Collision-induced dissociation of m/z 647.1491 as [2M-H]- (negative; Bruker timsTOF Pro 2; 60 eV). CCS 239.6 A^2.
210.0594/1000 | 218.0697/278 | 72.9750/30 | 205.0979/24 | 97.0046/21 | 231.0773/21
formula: C14H16N2O5S
precursor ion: C28H31N4O10S2-
groups: carboxylic acid; amide; lactam; methoxy; thioether; benzene ring
smiles: COc1ccc(CNC(=O)CN2CSCC2=O)cc1C(=O)O
name: 2-methoxy-5-{[2-(4-oxo-1,3-thiazolidin-3-yl)acetamido]methyl}benzoic acid
